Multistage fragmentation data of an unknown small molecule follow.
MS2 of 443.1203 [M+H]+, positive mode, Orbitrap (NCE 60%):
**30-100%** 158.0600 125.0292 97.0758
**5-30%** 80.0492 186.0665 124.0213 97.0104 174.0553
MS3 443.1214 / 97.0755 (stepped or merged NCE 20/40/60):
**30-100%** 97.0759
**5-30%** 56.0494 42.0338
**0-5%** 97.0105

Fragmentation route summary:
C21H23N4O3S2+, minus C16H14N2O3S2 gives C5H9N2+
What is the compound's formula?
C21H22N4O3S2
Give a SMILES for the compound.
Cc1cc(C)n(C(CNS(=O)(=O)c2ccc(-c3coc(C)n3)cc2)c2cccs2)n1
